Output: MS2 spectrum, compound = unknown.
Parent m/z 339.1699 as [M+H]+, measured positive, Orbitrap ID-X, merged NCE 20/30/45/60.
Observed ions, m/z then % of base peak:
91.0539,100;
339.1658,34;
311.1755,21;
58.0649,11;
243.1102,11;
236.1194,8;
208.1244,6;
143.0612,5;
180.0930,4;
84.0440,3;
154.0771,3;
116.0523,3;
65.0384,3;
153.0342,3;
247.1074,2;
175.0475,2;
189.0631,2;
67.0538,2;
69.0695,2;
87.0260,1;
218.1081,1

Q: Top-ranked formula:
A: C20H22N2O3
Q: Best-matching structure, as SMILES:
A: CCOc1ccc(N2C(=O)CC(N(C)Cc3ccccc3)C2=O)cc1
